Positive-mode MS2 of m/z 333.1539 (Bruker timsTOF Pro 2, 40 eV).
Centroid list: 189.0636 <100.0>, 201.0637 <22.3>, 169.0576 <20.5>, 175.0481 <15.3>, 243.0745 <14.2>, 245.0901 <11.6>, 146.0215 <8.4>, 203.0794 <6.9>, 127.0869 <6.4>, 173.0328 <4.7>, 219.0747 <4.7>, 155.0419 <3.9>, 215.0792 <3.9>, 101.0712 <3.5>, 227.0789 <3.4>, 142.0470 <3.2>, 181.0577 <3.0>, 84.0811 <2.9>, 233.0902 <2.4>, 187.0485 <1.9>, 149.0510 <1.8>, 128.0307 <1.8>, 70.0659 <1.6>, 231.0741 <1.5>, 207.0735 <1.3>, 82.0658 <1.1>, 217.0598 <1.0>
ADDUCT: [M+H]+
FORMULA: C14H19F3N4O2
SMILES: c1ccc(C(F)(F)F)nc1N1CCOC(CN(C)CC(N)=O)C1
